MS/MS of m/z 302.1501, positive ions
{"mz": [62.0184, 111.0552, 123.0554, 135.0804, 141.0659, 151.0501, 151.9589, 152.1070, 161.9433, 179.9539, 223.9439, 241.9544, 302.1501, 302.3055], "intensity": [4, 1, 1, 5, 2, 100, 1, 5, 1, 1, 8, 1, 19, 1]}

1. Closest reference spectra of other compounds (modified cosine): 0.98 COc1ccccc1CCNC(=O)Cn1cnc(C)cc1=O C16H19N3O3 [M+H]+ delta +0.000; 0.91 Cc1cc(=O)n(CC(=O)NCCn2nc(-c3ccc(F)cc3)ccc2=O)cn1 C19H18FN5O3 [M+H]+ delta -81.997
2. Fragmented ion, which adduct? [M+H]+
3. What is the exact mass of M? 301.1426
4. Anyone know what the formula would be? C16H19N3O3
5. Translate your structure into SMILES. c1cc(CCNC(=O)Cn2cncc(C)c2=O)ccc1OC
6. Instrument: Orbitrap ID-X
7. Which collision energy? NCE 20%
